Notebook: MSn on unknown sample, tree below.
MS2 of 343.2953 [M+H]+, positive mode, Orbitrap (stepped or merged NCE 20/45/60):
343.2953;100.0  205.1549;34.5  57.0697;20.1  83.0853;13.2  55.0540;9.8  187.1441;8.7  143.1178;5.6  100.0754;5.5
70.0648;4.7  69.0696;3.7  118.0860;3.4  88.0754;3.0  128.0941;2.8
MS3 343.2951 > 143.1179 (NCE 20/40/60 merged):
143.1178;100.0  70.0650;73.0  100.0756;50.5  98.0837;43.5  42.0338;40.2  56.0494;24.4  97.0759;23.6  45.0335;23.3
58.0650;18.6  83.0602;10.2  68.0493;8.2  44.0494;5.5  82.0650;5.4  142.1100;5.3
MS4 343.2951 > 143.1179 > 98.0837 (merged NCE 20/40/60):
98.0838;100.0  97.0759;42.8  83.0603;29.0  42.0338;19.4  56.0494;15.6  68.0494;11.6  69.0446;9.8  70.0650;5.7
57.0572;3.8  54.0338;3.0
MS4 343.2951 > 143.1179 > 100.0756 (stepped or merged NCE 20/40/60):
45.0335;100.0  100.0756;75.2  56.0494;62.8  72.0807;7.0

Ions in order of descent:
C19H39N2O3+ -(C12H24O2)-> C7H15N2O+ -(C2H5O)-> C5H10N2+
C19H39N2O3+ -(C12H24O2)-> C7H15N2O+ -(C2H5N)-> C5H10NO+
formula: C19H38N2O3
smiles: CC(C)(C)C1CCC(OCC(O)CN2CCN(CCO)CC2)CC1
